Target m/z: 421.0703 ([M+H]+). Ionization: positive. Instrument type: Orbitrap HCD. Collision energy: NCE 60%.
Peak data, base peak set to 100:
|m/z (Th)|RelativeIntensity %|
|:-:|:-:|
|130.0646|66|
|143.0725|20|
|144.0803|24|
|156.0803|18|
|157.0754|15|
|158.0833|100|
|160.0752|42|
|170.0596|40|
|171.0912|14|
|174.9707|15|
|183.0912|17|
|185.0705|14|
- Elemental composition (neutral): C20H18Cl2N2O4
- Structure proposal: COC(=O)C(Cc1c[nH]c2ccccc12)NC(=O)COc1ccc(Cl)cc1Cl
